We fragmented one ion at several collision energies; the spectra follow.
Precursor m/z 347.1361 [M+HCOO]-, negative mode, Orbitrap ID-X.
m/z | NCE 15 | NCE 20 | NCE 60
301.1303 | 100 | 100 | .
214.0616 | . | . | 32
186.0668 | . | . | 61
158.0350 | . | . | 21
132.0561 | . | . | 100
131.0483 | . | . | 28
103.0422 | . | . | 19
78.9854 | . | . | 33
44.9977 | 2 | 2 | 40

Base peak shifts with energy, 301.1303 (C15H17N4O3-) first, then 132.0561 (C7H6N3-) at the top of the ramp.
- Candidate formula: C15H18N4O3
- Give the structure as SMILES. c12cn[nH]c1ccc(NC(=O)C1CC(=O)N(CCOC)C1)c2
